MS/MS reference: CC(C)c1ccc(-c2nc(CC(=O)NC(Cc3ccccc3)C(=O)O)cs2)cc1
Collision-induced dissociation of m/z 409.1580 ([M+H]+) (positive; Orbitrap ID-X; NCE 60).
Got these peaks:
44.9792 7
70.9946 47
103.0538 5 C8H7+
120.0804 22 C8H10N+
146.0961 29 C10H12N+
174.0370 7 C10H8NS+
201.0604 3 C12H11NS+
202.0319 3 C11H8NOS+
216.0839 100 C13H14NS+
244.0787 11 C14H14NOS+
